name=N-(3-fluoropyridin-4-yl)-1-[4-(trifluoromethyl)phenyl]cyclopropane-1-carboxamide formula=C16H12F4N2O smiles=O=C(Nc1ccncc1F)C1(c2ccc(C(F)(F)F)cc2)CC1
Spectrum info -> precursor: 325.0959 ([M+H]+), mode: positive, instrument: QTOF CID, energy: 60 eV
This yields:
LARGE (>30%): m/z 165.0515 145.0455 116.0625 164.0439 115.0549
MEDIUM (5-30%): m/z 183.0420 125.0515 159.0423 114.0354 185.0574 125.0391 113.0514
SMALL (<5%): m/z 163.0362 97.0327 133.0457 134.0532
